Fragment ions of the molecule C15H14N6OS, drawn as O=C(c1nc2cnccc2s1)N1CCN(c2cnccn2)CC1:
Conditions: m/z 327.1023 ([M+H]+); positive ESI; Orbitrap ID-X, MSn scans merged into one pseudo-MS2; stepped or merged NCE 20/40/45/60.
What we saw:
Big peaks [> 30 %]: [137.0168 [C6H5N2S+], 148.0868 [C8H10N3+], 149.0821 [C7H9N4+], 181.0067, 191.0928 [C9H11N4O+], 327.1028 [C15H15N6OS+]]
Mid-size peaks [5–30 %]: [52.0182 [C3H2N+], 97.0396, 107.9902, 122.0712 [C6H8N3+], 135.0011 [C6H3N2S+], 206.0386 [C9H8N3OS+]]
